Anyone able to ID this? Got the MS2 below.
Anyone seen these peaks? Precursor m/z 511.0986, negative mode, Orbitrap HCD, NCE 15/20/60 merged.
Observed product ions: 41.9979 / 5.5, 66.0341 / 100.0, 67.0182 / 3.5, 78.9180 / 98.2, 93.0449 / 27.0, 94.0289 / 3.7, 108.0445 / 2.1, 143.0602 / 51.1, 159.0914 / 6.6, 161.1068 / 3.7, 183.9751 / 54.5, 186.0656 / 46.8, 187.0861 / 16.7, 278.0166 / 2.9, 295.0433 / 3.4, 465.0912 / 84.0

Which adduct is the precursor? [M+HCOO]-
MolecularFormula: C23H23BrN4O2
Which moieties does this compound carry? amide; benzene ring; pyridine; piperidine; aryl bromide
Can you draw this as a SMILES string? Brc1ccc(NC(=O)C2CCN(C(=O)c3cccn3-c3cccnc3)CC2)c(C)c1
Which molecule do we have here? N-(4-BROMO-2-METHYLPHENYL)-1-[1-(PYRIDIN-3-YL)-1H-PYRROLE-2-CARBONYL]PIPERIDINE-4-CARBOXAMIDE
